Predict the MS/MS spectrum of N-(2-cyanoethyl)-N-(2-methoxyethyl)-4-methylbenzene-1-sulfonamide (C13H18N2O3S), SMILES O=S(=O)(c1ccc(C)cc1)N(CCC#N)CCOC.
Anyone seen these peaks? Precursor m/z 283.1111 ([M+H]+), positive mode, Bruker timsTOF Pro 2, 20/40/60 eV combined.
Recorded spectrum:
89.0396:13 91.0540:72 101.0380:20 103.0549:27 147.0458:13 155.0138:18 173.0228:100
